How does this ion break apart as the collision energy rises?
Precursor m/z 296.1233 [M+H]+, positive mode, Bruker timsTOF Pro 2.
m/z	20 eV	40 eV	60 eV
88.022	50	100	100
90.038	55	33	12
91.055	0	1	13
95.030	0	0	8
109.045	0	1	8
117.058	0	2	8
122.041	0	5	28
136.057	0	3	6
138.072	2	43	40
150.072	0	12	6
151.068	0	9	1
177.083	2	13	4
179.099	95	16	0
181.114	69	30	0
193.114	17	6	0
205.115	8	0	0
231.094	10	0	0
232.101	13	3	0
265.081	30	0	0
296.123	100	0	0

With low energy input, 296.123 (C14H19FN3OS+) is the prominent product ion; with high energy input, 88.022 (C3H6NS+) is.
What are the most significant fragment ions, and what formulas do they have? 265.081 C13H14FN2OS+, 232.101 C13H13FN2O+, 193.114 C11H14FN2+, 181.114 C10H14FN2+, 179.099 C10H12FN2+, 177.083 C10H10FN2+, 150.072 C9H9FN+, 138.072 C8H9FN+
Neutral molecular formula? C14H18FN3OS
Compound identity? 1-(2-fluorophenyl)-4-[(4S)-1,3-thiazolidine-4-carbonyl]piperazine
In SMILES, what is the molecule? O=C(C1CSCN1)N1CCN(c2ccccc2F)CC1
